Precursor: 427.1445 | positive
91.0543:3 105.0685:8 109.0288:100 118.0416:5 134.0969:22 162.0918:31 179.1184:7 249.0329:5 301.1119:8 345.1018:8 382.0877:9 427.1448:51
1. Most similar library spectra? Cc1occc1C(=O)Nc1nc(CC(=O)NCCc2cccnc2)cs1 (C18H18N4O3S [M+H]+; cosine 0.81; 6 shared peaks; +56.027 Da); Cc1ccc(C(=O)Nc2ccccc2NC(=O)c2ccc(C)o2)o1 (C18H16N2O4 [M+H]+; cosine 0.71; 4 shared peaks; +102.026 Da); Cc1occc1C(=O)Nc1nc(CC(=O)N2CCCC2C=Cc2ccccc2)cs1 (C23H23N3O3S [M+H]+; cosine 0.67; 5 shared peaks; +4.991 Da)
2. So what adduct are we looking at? [M+H]+
3. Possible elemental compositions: C14H19F5N8S (-0.3 ppm), C21H22N4O4S (+2.5 ppm), C27H23O3P (-3.0 ppm); 226 CHNOPSFCl formulas within 10 ppm
4. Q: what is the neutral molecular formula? C21H22N4O4S
5. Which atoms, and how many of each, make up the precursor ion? C21H23N4O4S+
6. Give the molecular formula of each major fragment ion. 382.0877 C19H16N3O4S+, 345.1018 C16H17N4O3S+, 301.1119 C15H17N4OS+, 249.0329 C11H9N2O3S+, 179.1184 C10H15N2O+, 162.0918 C10H12NO+, 134.0969 C9H12N+, 109.0288 C6H5O2+
7. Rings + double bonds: 13
8. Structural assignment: Cc1occc1C(=O)Nc1nc(CC(=O)NCc2ccc(C(=O)N(C)C)cc2)cs1
9. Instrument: Bruker timsTOF Pro 2
10. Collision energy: stepped 20/40/60 eV
11. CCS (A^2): 189.4
